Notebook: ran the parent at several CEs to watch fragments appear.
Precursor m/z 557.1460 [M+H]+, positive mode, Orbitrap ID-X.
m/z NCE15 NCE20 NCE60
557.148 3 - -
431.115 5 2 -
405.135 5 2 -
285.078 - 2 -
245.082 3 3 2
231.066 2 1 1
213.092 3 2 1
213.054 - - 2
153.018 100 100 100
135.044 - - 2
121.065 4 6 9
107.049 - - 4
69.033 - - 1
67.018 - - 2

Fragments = 153.018 C7H5O4+
Formula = C31H24O10
Class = Biflavonoids and polyflavonoids
Np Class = Shikimates and Phenylpropanoids > Flavonoids > Flavanones
Smiles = COc1ccc(C2Oc3cc(O)cc(O)c3C(=O)C2C2C(=O)c3c(O)cc(O)cc3OC2c2ccc(O)cc2)cc1
Name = Sikokianin C
Main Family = Thymelaeaceae
